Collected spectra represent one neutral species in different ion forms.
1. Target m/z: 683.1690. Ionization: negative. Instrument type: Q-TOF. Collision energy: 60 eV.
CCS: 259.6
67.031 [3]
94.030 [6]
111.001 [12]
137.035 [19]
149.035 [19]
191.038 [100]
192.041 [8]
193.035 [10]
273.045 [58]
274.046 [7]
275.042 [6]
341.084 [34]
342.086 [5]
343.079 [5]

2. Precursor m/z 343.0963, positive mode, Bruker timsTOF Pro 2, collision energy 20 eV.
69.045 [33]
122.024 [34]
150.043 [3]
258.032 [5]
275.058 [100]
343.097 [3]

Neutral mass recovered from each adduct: 342.0881 from 683.1690 as [2M-H]-, 342.0890 from 343.0963 as [M+H]+.
{"formula": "C17H15ClN4O2", "fragments": "from the [M+H]+ precursor, 275.058 C14H12ClN2O2+, 258.032 C14H9ClNO2+, 122.024 C6H4NO2+, 69.045 C3H5N2+", "smiles": "O=C(NCC(c1ccc(Cl)cc1)n1ccnc1)c1cc[nH]c(=O)c1", "name": "N-[2-(4-chlorophenyl)-2-(1H-imidazol-1-yl)ethyl]-2-oxo-1,2-dihydropyridine-4-carboxamide"}
